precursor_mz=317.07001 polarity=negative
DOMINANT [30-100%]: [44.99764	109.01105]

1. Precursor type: [M+HCOO]-
2. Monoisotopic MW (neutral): 272.0718
3. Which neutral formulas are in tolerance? C12H16O5S (-0.1 ppm), C12H14ClFN2O2 (-3.6 ppm), C9H17FO6S (-4.3 ppm), C13H17FOS2 (+4.9 ppm); 14 CHNOPSFCl formulas within 5 ppm
4. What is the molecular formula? C12H16O5S
5. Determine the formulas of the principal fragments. 109.01105 C6H5S-
6. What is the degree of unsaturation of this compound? 5
7. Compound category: Organosulfur compounds > Thioethers
8. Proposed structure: OCC1OC(Sc2ccccc2)C(O)C(O)C1O
9. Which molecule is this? Phenyl beta-D-thiogalactopyranoside
10. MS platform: Orbitrap ID-X
11. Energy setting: NCE 60
